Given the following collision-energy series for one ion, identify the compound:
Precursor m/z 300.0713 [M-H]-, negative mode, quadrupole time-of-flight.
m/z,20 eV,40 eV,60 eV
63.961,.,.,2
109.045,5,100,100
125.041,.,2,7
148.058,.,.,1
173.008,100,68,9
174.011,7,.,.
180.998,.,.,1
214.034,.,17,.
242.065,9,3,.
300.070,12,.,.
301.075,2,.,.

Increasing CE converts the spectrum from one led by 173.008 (C7H6FO2S-) to one led by 109.045 (C7H6F-).
Give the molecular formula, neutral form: C13H16FNO4S
What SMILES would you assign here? Cc1cc(S(=O)(=O)N(CC(=O)O)C2CCC2)ccc1F
